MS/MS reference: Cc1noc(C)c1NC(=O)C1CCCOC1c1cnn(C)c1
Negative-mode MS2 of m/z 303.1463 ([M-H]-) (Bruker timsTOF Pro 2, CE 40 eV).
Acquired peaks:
dominant [over 30%]	111.057 [C5H7N2O-]; 123.020 [C5H3N2O2-]; 138.044 [C6H6N2O2-]; 205.084
intermediate [5 to 30%]	96.032 [C4H4N2O-]; 161.072 [C9H9N2O-]; 174.069 [C9H8N3O-]; 220.107
CCS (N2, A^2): 173.1
